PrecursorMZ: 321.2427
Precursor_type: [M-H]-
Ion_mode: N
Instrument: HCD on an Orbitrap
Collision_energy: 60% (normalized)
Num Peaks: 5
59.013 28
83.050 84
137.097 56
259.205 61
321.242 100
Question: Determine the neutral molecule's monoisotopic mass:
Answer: 322.2508
Question: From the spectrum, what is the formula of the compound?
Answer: C20H34O3
Question: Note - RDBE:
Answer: 4
Question: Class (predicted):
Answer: Prenol lipids / Diterpenoids
Question: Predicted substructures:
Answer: carboxylic acid, alcohol
Question: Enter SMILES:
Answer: C=C1CCC2C(C)(C)CC(O)CC2(C)C1CCC(C)CC(=O)O
